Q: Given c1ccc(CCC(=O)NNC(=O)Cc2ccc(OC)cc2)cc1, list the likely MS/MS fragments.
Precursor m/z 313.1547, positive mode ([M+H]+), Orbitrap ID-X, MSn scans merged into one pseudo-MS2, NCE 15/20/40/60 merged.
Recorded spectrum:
Product m/z;Relative;ion
73.039;14;C2H5N2O+
78.046;29;C6H6+
91.054;66;C7H7+
105.070;47;C8H9+
121.065;100;C8H9O+
130.065;13;C9H8N+
165.102;51;C9H13N2O+
181.097;50;C9H13N2O2+
